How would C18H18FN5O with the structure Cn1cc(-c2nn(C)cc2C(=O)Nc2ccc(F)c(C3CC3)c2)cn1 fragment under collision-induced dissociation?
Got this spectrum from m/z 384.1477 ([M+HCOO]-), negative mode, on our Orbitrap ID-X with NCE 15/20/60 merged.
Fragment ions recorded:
strong (>30%): 338.142 [C18H17FN5O-]
medium (5-30%): 150.072 [C9H9FN-] 44.998 134.072 119.048
weak (<5%): 106.041 [C5H4N3-] 148.056 [C9H7FN-] 130.066 [C9H8N-] 187.062 [C9H7N4O-] 129.058
